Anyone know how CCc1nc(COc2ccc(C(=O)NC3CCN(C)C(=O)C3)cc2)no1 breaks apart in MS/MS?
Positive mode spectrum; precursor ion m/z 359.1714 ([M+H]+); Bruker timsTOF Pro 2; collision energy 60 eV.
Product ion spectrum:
112.0766 [100](C6H10NO+) 111.0566 [13](C5H7N2O+) 231.0775 [6](C12H11N2O3+) 121.0292 [5](C7H5O2+) 84.0817 [3](C5H10N+) 119.0611 [2] 110.0617 [2](C6H8NO+) 81.0342 [2](C5H5O+)
Collision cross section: 198.1
